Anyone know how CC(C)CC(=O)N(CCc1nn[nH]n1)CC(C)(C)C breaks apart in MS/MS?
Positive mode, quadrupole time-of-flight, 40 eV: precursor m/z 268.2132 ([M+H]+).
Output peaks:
idx	mass	norm. int.
1	71.0864	3
2	85.0653	4
3	100.1127	100
4	114.0779	8
5	184.1563	14
CCS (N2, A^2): 164.9
